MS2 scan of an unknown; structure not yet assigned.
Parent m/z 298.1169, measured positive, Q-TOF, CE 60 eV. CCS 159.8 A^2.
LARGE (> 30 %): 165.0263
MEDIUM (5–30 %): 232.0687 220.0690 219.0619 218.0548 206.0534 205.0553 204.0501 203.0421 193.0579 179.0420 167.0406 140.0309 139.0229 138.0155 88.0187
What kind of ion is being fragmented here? [M+H]+. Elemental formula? C14H14F3N3O. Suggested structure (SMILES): C1(F)(CO)CCCN(c2cnc3cc(F)c(F)cc3n2)C1.
